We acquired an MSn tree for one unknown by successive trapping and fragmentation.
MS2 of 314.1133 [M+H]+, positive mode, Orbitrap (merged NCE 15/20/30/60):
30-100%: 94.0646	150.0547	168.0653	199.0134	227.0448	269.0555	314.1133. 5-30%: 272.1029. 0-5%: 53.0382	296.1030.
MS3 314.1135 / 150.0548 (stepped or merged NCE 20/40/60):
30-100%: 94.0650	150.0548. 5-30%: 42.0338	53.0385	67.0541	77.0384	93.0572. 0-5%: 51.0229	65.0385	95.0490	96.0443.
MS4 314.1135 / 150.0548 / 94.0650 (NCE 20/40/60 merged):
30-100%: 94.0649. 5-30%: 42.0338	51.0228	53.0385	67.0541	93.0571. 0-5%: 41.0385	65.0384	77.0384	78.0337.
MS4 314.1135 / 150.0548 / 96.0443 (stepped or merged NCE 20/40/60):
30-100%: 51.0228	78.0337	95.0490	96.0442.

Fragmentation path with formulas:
C16H16N3O4+, minus C8H8N2O2 gives C8H8NO2+, minus C2O2 gives C6H8N+
C16H16N3O4+, minus C8H8N2O2 gives C8H8NO2+, minus C3H2O gives C5H6NO+
formula	C16H15N3O4
smiles	Cc1cc(C)c(C(=O)Nc2ccc3c(c2)NC(=O)CO3)c(=O)[nH]1
